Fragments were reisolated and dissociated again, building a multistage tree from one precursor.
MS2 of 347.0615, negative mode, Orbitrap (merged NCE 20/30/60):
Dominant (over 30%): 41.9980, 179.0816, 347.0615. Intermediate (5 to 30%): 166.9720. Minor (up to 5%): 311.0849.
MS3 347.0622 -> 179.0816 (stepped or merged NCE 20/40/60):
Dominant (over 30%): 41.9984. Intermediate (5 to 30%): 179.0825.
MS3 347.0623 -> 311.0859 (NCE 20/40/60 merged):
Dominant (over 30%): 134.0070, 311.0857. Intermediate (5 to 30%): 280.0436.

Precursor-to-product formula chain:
C17H16ClN2O2S- -(C8H5ClS)-> C9H11N2O2-
C17H16ClN2O2S- -(ClH)-> C17H15N2O2S-
The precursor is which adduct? [M-H]-. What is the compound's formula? C17H17ClN2O2S. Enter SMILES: CC1(C)CC(=O)CC(=NNC(=O)c2sc3ccccc3c2Cl)C1.
